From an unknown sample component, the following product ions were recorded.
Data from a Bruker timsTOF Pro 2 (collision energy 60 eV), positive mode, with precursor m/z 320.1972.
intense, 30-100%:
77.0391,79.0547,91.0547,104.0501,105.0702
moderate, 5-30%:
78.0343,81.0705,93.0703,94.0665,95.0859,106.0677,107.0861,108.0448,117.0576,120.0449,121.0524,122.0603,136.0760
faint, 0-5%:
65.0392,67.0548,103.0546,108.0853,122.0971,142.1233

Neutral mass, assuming [M+H]+: 320.1972 - 1.0073 = 319.1899 Da.
At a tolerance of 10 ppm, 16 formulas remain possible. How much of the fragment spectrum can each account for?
C17H25N3O3 +1.0 ppm, 94%
C11H26N7O2P +4.3 ppm, 85%
C10H22FN9O2 +5.9 ppm, 85%
C13H21N9O +9.5 ppm, 94%
Fragment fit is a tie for C17H25N3O3 and C13H21N9O. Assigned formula C17H25N3O3 (+1.0 ppm, RDBE 7).
Candidate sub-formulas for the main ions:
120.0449 C7H6NO+, loss of C10H20N2O2
107.0861 C8H11+, loss of C9H15N3O3
105.0702 C8H9+, loss of C9H17N3O3
104.0501 C7H6N+, loss of C10H20N2O3
91.0547 C7H7+, loss of C10H19N3O3
79.0547 C6H7+, loss of C11H19N3O3
77.0391 C6H5+, loss of C11H21N3O3
Portions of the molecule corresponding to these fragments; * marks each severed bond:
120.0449 *Cc1cccnc1OC
104.0501 *CCc1cccnc1*
What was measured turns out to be COc1ncccc1CCNC(=O)N1CC2CCC1C(CO)C2, i.e. C17H25N3O3.
